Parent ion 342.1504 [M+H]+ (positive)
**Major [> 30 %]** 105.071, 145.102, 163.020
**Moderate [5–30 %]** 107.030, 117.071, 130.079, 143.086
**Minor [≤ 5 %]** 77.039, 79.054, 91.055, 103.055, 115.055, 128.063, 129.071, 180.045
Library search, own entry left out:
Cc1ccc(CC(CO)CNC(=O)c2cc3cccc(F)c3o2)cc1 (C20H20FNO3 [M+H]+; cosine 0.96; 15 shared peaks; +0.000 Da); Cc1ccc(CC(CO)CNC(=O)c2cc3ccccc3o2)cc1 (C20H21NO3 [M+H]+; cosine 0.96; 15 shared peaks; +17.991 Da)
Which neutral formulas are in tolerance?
C20H20FNO3 (+1.2 ppm), C14H26Cl2FN3O (-1.7 ppm), C15H18F3N5O (-9.4 ppm); 50 CHNOPSFCl formulas within 10 ppm
Empirical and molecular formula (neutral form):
C20H20FNO3
Report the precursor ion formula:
C20H21FNO3+
Annotate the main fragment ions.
163.020 C9H4FO2+; 107.030 C7H4F+; 91.055 C7H7+
Characteristic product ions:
91.055 = benzyl/tropylium; 77.039 = phenyl
Q: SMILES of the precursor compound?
Cc1ccc(CC(CO)CNC(=O)c2cc3cc(F)ccc3o2)cc1
Instrument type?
Bruker timsTOF Pro 2
Collision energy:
40 eV
Collision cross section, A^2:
179.6
